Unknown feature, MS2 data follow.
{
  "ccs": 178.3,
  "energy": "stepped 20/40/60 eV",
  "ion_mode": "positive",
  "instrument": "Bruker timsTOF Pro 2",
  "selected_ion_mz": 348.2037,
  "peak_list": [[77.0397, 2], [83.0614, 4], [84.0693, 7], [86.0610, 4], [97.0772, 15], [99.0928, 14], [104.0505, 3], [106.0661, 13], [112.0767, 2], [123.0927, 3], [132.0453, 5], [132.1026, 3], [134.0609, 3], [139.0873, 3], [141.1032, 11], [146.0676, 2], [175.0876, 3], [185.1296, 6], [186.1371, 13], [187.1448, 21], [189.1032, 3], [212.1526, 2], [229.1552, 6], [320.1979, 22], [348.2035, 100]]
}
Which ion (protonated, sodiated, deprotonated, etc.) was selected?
[M+H]+
What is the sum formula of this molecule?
C17H25N5O3
Elucidated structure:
CCOCC(O)CN1CCN(C(=O)Cn2nnc3ccccc32)CC1
